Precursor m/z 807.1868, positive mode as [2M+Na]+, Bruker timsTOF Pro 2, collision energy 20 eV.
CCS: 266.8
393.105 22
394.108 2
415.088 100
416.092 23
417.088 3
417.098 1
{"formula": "C19H15F3N2O4", "precursor_ion": "C38H30F6N4NaO8+"}
